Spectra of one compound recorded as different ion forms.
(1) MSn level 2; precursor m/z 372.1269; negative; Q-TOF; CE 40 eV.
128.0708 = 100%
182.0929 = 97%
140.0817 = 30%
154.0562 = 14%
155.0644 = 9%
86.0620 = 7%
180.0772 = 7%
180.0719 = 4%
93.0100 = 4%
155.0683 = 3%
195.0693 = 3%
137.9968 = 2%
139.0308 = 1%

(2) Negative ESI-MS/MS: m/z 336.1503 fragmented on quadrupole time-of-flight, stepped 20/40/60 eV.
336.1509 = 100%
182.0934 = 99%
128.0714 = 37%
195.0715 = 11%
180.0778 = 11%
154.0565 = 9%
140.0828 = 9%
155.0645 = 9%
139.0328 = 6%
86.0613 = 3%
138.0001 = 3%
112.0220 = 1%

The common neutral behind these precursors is 337.1575 from 372.1269 as [M+Cl]-, 337.1576 from 336.1503 as [M-H]-.
1. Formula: C15H23N5O2S
2. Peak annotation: from the [M-H]- precursor, 195.0715 C8H11N4S-, 128.0714 C6H10NO2-, 86.0613 C4H8NO-
3. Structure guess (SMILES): CC(C)(C)c1cn2nc(NCCC(=O)N3CCOCC3)sc2n1
